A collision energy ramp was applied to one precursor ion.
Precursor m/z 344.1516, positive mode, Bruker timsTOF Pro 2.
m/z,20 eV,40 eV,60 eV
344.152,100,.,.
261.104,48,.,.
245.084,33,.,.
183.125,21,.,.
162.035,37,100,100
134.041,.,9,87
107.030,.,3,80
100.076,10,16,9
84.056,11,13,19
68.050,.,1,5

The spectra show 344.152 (C17H19FN5O2+) as the strongest signal at low energy, with 162.035 (C9H5FNO+) taking its place at high energy.
What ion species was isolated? [M+H]+
Q: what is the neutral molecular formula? C17H18FN5O2
Identified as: 4-fluoro-2-[(2S,4R)-4-methoxy-2-(4-methyl-4H-1,2,4-triazol-3-yl)pyrrolidine-1-carbonyl]-1H-indole
Structure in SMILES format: COC1CC(c2nncn2C)N(C(=O)c2cc3c(F)cccc3[nH]2)C1
